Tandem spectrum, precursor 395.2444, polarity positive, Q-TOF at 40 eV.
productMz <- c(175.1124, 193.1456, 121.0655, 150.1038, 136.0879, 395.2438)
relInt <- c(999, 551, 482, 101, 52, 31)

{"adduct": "[M+H]+", "neutral_mass": "394.2369", "precursor_ion": "C23H31N4O2+", "fragments": "193.1456 C10H17N4+; 175.1124 C12H15O+; 150.1038 C8H12N3+; 136.0879 C7H10N3+; 121.0655 C8H9O+", "formula": "C23H30N4O2", "rdbe": "11", "groups": "amide; methoxy; aniline nitrogen; benzene ring", "smiles": "COc1cccc(C2(C(=O)N3CCCN(c4ccc(C)nn4)CC3)CCCC2)c1"}
